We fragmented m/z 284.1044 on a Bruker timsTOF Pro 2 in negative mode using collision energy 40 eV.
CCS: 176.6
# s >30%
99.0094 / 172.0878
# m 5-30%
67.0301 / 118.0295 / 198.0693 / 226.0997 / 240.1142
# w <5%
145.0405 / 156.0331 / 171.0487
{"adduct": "[M-H]-", "candidate_formulas": "C15H15N3O3 (+1.2 ppm), C8H21ClN5O2P (-1.6 ppm), C12H16FN3O4 (-2.8 ppm), C10H16ClN7O (+4.2 ppm), C10H21FNO5P (-8.6 ppm); 30 CHNOPSFCl formulas within 10 ppm", "formula": "C15H15N3O3", "rdbe": "10", "smiles": "O=C(O)C1CC(=O)N(c2cccc(Cn3cccn3)c2)C1"}
